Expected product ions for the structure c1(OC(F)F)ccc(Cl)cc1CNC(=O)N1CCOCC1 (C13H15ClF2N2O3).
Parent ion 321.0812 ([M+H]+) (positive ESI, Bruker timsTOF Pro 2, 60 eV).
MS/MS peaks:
143.007 = 100% | 141.010 = 69% | 70.029 = 58% |
107.030 = 32% | 77.039 = 27% | 88.076 = 27% |
108.037 = 19% | 113.016 = 15% | 70.065 = 12% |
114.055 = 9% | 83.029 = 8% | 116.991 = 8% |
125.015 = 5% | 168.022 = 4% | 89.039 = 3%
CCS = 169.1
